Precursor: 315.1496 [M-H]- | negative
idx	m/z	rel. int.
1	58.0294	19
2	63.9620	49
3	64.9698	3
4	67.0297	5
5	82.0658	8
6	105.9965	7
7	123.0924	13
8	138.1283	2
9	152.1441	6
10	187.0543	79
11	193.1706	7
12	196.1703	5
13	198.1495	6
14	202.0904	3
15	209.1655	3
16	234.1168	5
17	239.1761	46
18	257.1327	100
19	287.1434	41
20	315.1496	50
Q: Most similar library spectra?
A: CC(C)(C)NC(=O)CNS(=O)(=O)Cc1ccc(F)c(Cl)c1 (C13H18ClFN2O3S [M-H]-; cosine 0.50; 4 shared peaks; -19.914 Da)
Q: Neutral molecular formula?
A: C13H24N4O3S
Q: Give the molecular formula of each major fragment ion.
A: 105.9965 C2H4NO2S-; 82.0658 C5H8N-; 63.9620 O2S-
Q: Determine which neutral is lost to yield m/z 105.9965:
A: C11H19N3O
Q: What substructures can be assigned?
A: sulfonamide
Q: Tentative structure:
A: CCC(CC)C1CC(NS(=O)(=O)c2cn(C)nn2)CCO1
Q: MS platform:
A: Orbitrap ID-X
Q: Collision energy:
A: NCE 20
